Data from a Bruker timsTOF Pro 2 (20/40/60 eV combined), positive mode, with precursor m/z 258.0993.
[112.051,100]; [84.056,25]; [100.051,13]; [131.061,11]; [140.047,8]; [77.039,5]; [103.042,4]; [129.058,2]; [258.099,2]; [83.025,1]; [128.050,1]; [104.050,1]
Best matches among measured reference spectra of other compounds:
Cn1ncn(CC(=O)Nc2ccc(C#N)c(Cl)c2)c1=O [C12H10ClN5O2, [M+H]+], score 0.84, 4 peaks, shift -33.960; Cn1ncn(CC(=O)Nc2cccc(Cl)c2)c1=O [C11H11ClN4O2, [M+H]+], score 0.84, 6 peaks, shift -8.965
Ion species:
[M+H]+
Uncharged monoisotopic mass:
257.0913
Give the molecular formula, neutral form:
C12H11N5O2
Fragment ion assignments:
131.061 C8H7N2+, 112.051 C4H6N3O+, 100.051 C3H6N3O+, 84.056 C3H6N3+, 77.039 C6H5+
Molecular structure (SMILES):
Cn1cnc(=O)n1Cc1nc(-c2ccccc2)no1
